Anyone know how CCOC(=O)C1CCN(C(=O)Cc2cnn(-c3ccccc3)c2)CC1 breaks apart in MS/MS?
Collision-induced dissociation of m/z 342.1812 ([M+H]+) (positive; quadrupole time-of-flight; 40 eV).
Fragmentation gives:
(84.0821 11) (112.0765 31) (117.0584 2) (128.0504 5) (130.0662 7) (130.0872 4) (157.0768 100) (158.1185 22) (185.0718 6)
Ion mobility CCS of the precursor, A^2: 192.0
